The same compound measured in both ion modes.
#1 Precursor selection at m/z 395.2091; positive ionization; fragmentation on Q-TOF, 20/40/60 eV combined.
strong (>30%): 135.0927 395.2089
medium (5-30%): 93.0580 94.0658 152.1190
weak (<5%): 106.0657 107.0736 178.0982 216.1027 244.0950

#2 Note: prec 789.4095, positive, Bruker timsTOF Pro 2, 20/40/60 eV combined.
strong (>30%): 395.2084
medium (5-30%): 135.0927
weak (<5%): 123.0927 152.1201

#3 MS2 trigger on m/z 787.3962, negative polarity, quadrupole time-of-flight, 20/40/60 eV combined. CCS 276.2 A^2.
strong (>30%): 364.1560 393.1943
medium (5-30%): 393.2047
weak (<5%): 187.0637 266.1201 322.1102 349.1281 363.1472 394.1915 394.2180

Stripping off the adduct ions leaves 394.2018 from 395.2091 as [M+H]+; 394.2011 from 789.4095 as [2M+H]+; 394.2017 from 787.3962 as [2M-H]-.
{"formula": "C22H26N4O3", "fragments": "from the [2M+H]+ precursor, 395.2084 C22H27N4O3+, 135.0927 C8H11N2+", "smiles": "CCOc1cc2c(c3[nH]c(C(=O)NCc4ccc(N(C)C)nc4)cc13)OC(C)C2"}
